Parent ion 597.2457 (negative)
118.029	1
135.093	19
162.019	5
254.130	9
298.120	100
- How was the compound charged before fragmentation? [2M-H]-
- Identify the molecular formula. C16H17N3O3
- State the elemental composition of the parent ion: C32H33N6O6-
- Substructures: carboxylic acid, amide, benzene ring, pyrimidine
- Proposed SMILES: c1(C)ncc(C(=O)Nc2cccc(C(=O)O)c2)c(C(C)C)n1
- Which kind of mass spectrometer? Bruker timsTOF Pro 2
- Which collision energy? 20/40/60 eV combined
- CCS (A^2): 250.1
